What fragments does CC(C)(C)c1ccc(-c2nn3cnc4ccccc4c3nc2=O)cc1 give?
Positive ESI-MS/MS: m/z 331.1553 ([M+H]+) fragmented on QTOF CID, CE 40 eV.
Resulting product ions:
BEGIN PEAKS
mass=91.0549, height=0.14
mass=105.0705, height=0.19
mass=129.0452, height=0.81
mass=133.1016, height=0.30 C10H13+
mass=160.1130, height=0.48
mass=172.0510, height=1.00
mass=275.0936, height=0.24 C16H11N4O+
mass=331.1560, height=0.16 C20H19N4O+
END PEAKS
